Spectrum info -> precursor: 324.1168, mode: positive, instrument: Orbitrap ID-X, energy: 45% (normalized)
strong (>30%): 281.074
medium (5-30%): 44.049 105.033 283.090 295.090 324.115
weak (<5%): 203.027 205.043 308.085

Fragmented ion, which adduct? [M+H]+. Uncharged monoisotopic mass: 323.1092. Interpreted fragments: 295.090 C17H15N2OS+, 283.090 C16H15N2OS+, 281.074 C16H13N2OS+, 203.027 C10H7N2OS+, 105.033 C7H5O+, 44.049 C2H6N+. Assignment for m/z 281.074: C16H13N2OS+. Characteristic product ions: 105.033 = benzoyl. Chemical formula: C18H17N3OS. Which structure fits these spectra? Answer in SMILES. CN1CCc2nc(SCC(=O)c3ccccc3)c(C#N)cc2C1.
